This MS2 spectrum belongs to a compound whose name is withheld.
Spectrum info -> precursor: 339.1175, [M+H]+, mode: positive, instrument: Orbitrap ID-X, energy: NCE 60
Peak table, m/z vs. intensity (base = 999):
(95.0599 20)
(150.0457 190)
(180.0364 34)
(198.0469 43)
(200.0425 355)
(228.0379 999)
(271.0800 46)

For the [M+H]+ case the neutral comes to 339.1175 - 1.0073 = 338.1102 Da.
Elemental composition C14H13F3N6O (-0.2 ppm, RDBE 10), picked from 41 formulas within 5 ppm.
Reading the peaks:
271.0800 C11H10F3N4O+, loss of C3H4N2
228.0379 C9H5F3N3O+, loss of C5H9N3
200.0425 C8H5F3N3+, loss of C6H9N3O
180.0364 C8H4F2N3+, loss of C6H10FN3O
Rough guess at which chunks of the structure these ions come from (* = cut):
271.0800 *CCNC(=O)c1cnc2c(c1)c(C(F)(F)F)nn2C
228.0379 *C(=O)c1cnc2c(c1)c(C(F)(F)F)nn2C
200.0425 *c1cnc2c(c1)c(C(F)(F)F)nn2C
Best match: Cn1nc(C(F)(F)F)c2cc(C(=O)NCCn3cccn3)cnc21 [C14H13F3N6O]
